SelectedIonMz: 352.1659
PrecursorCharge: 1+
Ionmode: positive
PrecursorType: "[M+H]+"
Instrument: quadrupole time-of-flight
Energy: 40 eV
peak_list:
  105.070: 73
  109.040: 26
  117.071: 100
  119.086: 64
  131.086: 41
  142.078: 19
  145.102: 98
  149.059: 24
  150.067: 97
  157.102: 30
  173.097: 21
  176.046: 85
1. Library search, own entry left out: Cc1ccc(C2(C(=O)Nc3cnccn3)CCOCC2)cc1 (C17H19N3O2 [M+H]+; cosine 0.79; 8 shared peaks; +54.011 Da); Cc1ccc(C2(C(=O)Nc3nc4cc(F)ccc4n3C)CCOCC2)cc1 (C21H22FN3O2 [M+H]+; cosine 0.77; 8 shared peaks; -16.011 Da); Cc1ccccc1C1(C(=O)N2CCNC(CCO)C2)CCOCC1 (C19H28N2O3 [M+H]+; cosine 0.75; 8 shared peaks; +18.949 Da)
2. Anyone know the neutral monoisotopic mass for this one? 351.1583
3. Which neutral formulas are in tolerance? C20H21N3O3 (+0.9 ppm), C17H22FN3O4 (-2.3 ppm), C13H26FN5OS2 (+6.7 ppm); 53 CHNOPSFCl formulas within 10 ppm
4. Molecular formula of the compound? C20H21N3O3
5. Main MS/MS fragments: 176.046 C8H6N3O2+, 157.102 C12H13+, 150.067 C7H8N3O+, 145.102 C11H13+, 131.086 C10H11+, 119.086 C9H11+, 117.071 C9H9+, 105.070 C8H9+
6. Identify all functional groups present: amide, benzene ring, pyridine
7. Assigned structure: c1(C2(C(=O)Nc3cnc4onc(C)c4c3)CCOCC2)ccc(C)cc1
